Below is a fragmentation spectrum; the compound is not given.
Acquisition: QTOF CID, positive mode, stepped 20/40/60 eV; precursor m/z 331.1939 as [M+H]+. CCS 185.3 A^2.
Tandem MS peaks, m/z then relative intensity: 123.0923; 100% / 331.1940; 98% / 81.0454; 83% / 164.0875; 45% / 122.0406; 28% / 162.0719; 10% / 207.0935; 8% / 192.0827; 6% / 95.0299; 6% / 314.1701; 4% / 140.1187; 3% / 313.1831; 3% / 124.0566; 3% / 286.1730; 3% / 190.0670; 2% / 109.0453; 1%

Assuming [M+H]+, what neutral mass results? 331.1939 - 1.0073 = 330.1866 Da.
Taking C18H23FN4O from the 28 candidates at 10 ppm (+3.1 ppm error, RDBE 9).
Annotated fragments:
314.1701 C18H21FN3O+, loss of ammonia (H3N)
207.0935 C11H12FN2O+, loss of C7H12N2
192.0827 C11H11FNO+, loss of C7H13N3
164.0875 C10H11FN+, loss of C8H13N3O
162.0719 C10H9FN+, loss of C8H15N3O
122.0406 C7H5FN+, loss of C11H19N3O
95.0299 C6H4F+, loss of C12H20N4O
Cleavage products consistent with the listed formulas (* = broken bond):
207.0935 *NC(=O)C1CCN(c2ccccc2F)C1
192.0827 *C(=O)C1CCN(c2ccccc2F)C1
164.0875 *C1CCN(c2ccccc2F)C1
162.0719 *C1CCN(c2ccccc2F)C1
We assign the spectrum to 1-(2-fluorophenyl)-N-{[1-(propan-2-yl)-1H-pyrazol-3-yl]methyl}pyrrolidine-3-carboxamide, formula C18H23FN4O, SMILES C(C)(C)n1ccc(CNC(=O)C2CCN(c3ccccc3F)C2)n1.
